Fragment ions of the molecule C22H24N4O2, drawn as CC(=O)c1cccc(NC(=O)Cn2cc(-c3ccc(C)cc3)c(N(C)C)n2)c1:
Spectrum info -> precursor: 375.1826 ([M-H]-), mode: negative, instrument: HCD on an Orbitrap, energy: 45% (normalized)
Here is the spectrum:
high [>30%]: 134.0604 / 160.0396 / 200.1184 | mid [5-30%]: 41.9980 / 142.0654 / 154.0529 / 169.0763 / 170.0841 / 214.1340 / 240.1133 / 375.1815
